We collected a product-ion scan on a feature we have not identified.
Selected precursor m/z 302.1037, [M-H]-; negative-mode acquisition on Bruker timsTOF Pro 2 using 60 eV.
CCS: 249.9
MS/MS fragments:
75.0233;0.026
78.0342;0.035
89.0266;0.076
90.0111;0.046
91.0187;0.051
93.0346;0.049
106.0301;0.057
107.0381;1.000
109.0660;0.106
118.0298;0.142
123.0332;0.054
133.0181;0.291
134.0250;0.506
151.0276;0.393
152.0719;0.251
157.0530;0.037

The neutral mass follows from [M-H]- as 302.1037 + 1.0073 = 303.1110 Da.
formula_candidates=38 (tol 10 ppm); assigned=C16H17NO5; error=+1.0 ppm; rdbe=9
Explaining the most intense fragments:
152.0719 C8H10NO2-, loss of C8H6O3
151.0276 C7H5NO3-, loss of C9H11O2
134.0250 C7H4NO2-, loss of C9H12O3
133.0181 C7H3NO2-, loss of C9H13O3
107.0381 C6H5NO-, loss of C10H11O4
Suggested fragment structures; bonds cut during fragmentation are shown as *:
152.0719 *NC(=O)c1ccoc1CCC
151.0276 *Nc1ccc(C(=O)O)cc1O*
134.0250 *Nc1ccc(C(=O)O)cc1*
133.0181 *Nc1ccc(C(=O)O)cc1*
Everything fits CCCc1occc1C(=O)Nc1ccc(C(=O)O)cc1OC, a C16H17NO5 molecule.
